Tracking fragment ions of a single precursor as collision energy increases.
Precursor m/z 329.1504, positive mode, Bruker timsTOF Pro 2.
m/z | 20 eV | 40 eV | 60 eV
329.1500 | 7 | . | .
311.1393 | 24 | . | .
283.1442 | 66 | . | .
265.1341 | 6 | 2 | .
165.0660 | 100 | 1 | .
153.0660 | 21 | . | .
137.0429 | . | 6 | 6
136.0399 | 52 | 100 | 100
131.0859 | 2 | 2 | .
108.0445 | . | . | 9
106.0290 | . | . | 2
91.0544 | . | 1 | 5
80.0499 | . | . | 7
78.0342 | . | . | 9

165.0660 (C8H9N2O2+) is most intense at low collision energy but is overtaken by 136.0399 (C7H6NO2+) at high collision energy.
Adduct: [M+H]+
Top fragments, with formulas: 311.1393 C18H19N2O3+; 283.1442 C17H19N2O2+; 165.0660 C8H9N2O2+; 153.0660 C7H9N2O2+; 136.0399 C7H6NO2+
Elemental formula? C18H20N2O4
Deduced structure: CCC(CNC(=O)c1cccn(C)c1=O)(C(=O)O)c1ccccc1
